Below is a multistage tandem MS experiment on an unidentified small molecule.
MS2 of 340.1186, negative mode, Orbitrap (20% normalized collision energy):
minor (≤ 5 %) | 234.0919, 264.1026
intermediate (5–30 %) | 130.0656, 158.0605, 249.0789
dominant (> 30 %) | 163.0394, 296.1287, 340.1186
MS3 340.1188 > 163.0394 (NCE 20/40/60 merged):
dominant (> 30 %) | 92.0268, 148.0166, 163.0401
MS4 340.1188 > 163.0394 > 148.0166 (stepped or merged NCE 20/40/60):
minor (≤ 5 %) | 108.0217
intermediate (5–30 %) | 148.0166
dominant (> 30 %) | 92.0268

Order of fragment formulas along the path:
C19H18NO5- -(C10H11NO2)-> C9H7O3- -(CH3)-> C8H4O3-
- Which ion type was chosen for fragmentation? [M-H]-
- Give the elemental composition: C19H19NO5
- Structure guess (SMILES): COc1ccc(OC)c(C(=O)N2CCc3c(cccc3C(=O)O)C2)c1
